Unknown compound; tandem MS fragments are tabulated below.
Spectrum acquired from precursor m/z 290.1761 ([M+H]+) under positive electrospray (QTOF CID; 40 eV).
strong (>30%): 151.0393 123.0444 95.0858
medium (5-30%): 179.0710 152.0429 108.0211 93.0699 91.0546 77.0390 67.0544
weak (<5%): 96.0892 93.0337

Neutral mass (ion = [M+H]+): 290.1761 - 1.0073 = 289.1688 Da.
Note: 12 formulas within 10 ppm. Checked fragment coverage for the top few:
C10H23N7OS +1.2 ppm, 97%
C17H23NO3 +3.6 ppm, 97%
C12H24ClN5O +6.5 ppm, 90%
C11H24N5O2P +7.1 ppm, 97%
C10H20FN7O2 +8.9 ppm, 92%
Equal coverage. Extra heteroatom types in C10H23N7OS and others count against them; C17H23NO3 stands (+3.6 ppm, RDBE 7).
Fragment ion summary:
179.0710 C10H11O3+, loss of C7H13N
151.0393 C8H7O3+, loss of C9H17N
123.0444 C7H7O2+, loss of C10H17NO
95.0858 C7H11+, loss of C10H13NO3
93.0699 C7H9+, loss of C10H15NO3
93.0337 C6H5O+, loss of C11H19NO2
91.0546 C7H7+, loss of C10H17NO3
77.0390 C6H5+, loss of C11H19NO3; phenyl
67.0544 C5H7+, loss of C12H17NO3
Likely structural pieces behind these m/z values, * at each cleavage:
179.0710 *C(=O)c1ccc(OCC)c(OC)c1
151.0393 *Oc1ccc(C(*)=O)cc1OC
123.0444 *Oc1ccc(*)cc1OC
95.0858 *C(C1CC1)C1CC1
Spectrum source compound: CCOc1ccc(C(=O)NC(C2CC2)C2CC2)cc1OC, C17H23NO3.
